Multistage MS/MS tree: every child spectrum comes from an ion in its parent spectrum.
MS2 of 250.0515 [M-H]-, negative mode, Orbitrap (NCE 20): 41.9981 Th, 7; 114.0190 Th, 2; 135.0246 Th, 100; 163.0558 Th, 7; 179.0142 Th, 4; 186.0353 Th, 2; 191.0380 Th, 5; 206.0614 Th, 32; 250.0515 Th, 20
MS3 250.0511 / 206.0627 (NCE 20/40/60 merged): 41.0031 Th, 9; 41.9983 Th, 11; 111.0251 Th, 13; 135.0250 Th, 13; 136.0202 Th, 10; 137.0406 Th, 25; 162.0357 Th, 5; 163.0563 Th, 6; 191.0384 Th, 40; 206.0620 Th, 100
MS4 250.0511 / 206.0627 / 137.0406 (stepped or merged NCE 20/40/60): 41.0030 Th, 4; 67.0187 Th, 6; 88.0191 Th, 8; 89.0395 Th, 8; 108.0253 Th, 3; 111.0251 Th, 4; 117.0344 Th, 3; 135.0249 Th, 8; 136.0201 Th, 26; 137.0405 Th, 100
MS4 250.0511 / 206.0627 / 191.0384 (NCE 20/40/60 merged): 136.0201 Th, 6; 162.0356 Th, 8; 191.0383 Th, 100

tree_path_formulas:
C12H9FNO4-, minus CO2 gives C11H9FNO2-, minus C3H3NO gives C8H6FO-
C12H9FNO4-, minus CO2 gives C11H9FNO2-, minus CH3 gives C10H6FNO2-
1. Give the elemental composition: C12H10FNO4
2. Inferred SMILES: Fc1ccc2oc(C(=O)NC(C)C(=O)O)cc2c1
